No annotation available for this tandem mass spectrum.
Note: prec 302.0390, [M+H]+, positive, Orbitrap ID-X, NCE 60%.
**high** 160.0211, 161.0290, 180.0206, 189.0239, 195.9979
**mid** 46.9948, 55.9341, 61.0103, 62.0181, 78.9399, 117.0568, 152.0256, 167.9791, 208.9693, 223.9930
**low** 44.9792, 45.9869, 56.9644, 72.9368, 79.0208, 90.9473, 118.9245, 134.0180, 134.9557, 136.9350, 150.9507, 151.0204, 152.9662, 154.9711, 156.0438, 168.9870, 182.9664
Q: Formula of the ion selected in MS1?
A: C16H13ClNOS+
Q: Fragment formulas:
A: 223.9930 C10H7ClNOS+, 208.9693 C9H4ClNOS+, 195.9979 C9H7ClNS+, 189.0239 C10H7NOS+, 180.0206 C9H7ClNO+, 161.0290 C9H7NS+, 160.0211 C9H6NS+, 152.0256 C8H7ClN+
Q: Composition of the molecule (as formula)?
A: C16H12ClNOS
Q: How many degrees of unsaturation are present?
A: 11
Q: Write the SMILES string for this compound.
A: Cn1c(=O)c(Sc2ccccc2)c(Cl)c2ccccc21
